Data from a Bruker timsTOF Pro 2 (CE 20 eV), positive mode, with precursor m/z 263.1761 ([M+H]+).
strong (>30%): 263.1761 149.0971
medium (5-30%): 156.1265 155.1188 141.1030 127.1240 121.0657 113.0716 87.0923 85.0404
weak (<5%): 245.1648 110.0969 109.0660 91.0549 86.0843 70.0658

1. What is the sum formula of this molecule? C15H22N2O2
2. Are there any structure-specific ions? 70.0658 = pyrrolinium (proline/pyrrolidine immonium)
3. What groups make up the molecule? amide, primary amine, benzene ring, pyrrolidine
4. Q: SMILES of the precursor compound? Cc1cccc(OC(CC)C(=O)N2CCC(N)C2)c1
